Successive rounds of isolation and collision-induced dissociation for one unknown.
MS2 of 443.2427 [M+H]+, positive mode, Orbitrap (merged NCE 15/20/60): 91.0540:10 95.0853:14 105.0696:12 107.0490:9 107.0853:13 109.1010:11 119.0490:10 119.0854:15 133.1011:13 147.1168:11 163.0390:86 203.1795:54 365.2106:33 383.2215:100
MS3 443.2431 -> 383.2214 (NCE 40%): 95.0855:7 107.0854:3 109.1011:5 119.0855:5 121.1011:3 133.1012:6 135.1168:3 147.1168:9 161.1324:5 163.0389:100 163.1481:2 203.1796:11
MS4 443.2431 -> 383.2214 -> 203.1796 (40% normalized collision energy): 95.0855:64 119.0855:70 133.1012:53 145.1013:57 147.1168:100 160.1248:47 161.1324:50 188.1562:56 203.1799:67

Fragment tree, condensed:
C26H35O6+ -(C2H4O2)-> C24H31O4+ -(C9H8O4)-> C15H23+
Candidate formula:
C26H34O6
Please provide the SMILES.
CC(=O)OC1CCC2(C)C(COc3ccc4ccc(=O)oc4c3)C(C)(O)CCC2C1(C)C
Structure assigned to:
3-O-Acetylepisamarcandin
Dominant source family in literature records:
Apiaceae
